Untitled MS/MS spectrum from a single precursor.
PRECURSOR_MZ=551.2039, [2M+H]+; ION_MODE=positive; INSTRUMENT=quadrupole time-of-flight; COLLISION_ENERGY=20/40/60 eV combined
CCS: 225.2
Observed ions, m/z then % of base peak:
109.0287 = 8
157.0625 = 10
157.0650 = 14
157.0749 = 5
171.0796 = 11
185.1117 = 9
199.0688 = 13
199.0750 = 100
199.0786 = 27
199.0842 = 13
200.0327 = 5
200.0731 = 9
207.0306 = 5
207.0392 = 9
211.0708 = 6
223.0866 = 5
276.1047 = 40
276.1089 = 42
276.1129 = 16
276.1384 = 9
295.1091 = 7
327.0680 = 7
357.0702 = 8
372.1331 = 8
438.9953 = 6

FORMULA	C15H17NO2S
GROUPS	amide; thioether; benzene ring; furan
SMILES	CSCc1cccc(CNC(=O)c2ccoc2C)c1
NAME	2-methyl-N-({3-[(methylsulfanyl)methyl]phenyl}methyl)furan-3-carboxamide
